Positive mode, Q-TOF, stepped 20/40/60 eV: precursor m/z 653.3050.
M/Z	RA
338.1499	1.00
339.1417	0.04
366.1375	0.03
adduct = [2M+Na]+
formula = C17H21N3O3
